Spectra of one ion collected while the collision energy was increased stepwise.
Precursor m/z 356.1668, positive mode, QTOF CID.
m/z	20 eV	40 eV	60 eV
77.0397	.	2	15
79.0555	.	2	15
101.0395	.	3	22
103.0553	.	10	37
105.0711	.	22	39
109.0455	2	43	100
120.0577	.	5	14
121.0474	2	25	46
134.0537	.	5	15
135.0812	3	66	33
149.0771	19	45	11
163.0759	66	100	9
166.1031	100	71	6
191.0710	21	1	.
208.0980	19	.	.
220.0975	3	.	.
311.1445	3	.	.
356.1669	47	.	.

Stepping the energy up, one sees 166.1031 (C10H13FN+) lose its lead to 109.0455 (C7H6F+).
Q: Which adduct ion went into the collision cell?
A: [M+H]+
Q: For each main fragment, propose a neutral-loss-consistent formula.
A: 208.0980 C11H14NO3+, 191.0710 C11H11O3+, 166.1031 C10H13FN+, 163.0759 C10H11O2+, 149.0771 C10H10F+, 134.0537 C9H7F+, 121.0474 C8H6F+, 109.0455 C7H6F+
Q: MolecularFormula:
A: C21H22FNO3
Q: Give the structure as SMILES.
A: COc1ccc2c(c1)CC(C(=O)NCC1(c3ccc(F)cc3)CC1)CO2
Q: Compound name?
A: N-{[1-(4-fluorophenyl)cyclopropyl]methyl}-6-methoxy-3,4-dihydro-2H-1-benzopyran-3-carboxamide
